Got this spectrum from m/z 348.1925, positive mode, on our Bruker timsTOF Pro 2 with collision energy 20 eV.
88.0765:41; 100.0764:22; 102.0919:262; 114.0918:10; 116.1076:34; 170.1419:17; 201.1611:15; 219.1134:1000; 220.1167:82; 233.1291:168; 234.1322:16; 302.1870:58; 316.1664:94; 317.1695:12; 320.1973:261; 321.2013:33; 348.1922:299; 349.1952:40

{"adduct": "[M+H]+", "candidate_formulas": "C18H25N3O4 (+2.1 ppm), C15H29N3O4S (-7.6 ppm), C16H24F3N3O2 (+9.1 ppm); 35 CHNOPSFCl formulas within 10 ppm", "formula": "C18H25N3O4", "smiles": "COCCN1CCCN(CC(O)COc2ccc(C#N)cc2)CC1=O"}
